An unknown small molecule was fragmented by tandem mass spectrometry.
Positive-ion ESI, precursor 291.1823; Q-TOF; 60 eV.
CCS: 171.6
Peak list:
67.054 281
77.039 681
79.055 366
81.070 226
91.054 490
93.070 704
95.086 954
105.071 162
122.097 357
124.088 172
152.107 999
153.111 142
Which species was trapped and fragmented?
[M+H]+
Elemental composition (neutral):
C15H22N4O2
Structural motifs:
amide, tertiary amine, pyrrolidine, pyrazole
Inferred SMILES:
Cc1n[nH]c(C)c1NC(=O)CN1CC2C3CCC(O3)C2C1
